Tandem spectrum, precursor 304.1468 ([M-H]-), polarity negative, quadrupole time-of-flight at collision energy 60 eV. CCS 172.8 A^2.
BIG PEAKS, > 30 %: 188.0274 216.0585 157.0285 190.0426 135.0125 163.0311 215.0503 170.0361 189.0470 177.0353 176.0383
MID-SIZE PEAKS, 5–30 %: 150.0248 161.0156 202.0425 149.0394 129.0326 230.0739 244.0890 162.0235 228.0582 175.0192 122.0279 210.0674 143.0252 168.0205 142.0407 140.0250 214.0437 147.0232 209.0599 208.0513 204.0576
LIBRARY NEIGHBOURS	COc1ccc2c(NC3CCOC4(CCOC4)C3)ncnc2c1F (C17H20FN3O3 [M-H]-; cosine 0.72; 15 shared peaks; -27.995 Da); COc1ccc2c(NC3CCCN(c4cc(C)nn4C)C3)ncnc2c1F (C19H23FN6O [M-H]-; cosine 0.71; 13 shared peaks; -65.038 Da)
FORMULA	C16H20FN3O2
FRAGMENTS	216.0585 C11H7FN3O-, 190.0426 C9H5FN3O-, 163.0311 C8H4FN2O-
NAME	8-fluoro-7-methoxy-N-(3-propyloxolan-3-yl)quinazolin-4-amine
SMILES	CCCC1(Nc2ncnc3c(F)c(OC)ccc23)CCOC1
